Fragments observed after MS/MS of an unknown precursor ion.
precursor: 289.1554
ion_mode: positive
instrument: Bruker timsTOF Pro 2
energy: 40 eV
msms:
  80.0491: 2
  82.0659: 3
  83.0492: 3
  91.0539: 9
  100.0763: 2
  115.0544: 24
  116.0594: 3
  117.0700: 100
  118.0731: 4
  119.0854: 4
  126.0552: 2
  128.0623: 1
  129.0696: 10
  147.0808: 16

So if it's [M+H]+, the molecule itself is 289.1554 - 1.0073 = 288.1481 Da.
Of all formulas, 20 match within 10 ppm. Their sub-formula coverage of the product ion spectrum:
C7H22FN6O3P +2.2 ppm, 87%
C16H20N2O3 +2.5 ppm, 98%
C14H17FN6 -6.1 ppm, 84%
C9H17FN8O2 +7.9 ppm, 85%
Best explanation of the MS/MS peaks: C16H20N2O3 (+2.5 ppm, RDBE 8).
Top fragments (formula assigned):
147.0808 C10H11O+, loss of C6H10N2O2
129.0696 C10H9+, loss of C6H12N2O3
119.0854 C9H11+, loss of C7H10N2O3
117.0700 C9H9+, loss of C7H12N2O3
115.0544 C9H7+, loss of C7H14N2O3
91.0539 C7H7+, loss of C9H14N2O3; benzyl/tropylium
82.0659 C5H8N+, loss of C11H13NO3
Pieces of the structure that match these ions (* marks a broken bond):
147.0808 *Cc1cccc2c1CCOC2
82.0659 *N1CC2CC2(*)C1
Spectrum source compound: O=C(NCc1cccc2c1CCOC2)N1CC2CC2(O)C1, C16H20N2O3.
